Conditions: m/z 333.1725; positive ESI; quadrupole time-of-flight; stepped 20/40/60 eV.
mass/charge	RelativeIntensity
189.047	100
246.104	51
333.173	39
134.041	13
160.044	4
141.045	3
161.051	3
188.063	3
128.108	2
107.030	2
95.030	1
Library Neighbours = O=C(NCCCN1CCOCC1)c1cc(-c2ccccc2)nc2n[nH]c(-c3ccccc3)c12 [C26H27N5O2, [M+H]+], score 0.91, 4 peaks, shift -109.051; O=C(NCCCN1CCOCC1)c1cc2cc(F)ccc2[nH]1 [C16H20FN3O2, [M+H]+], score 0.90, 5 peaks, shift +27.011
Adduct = [M+H]+
Formula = C17H21FN4O2
Precursor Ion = C17H22FN4O2+
Fragments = 246.104 C13H13FN3O+, 189.047 C10H6FN2O+, 161.051 C9H6FN2+, 160.044 C9H5FN2+
Groups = amide, tertiary amine, benzene ring, morpholine, pyrazole, aryl fluoride
Smiles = CC(CNC(=O)c1ccn(-c2ccc(F)cc2)n1)N1CCOCC1
